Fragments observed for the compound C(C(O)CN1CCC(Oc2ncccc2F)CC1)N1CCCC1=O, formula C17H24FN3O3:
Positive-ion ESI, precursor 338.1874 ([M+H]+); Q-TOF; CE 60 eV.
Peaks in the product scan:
68.050:25  69.034:51  70.066:191  86.061:98  96.081:45  98.061:999
100.076:20  114.036:31  124.076:71  142.087:463
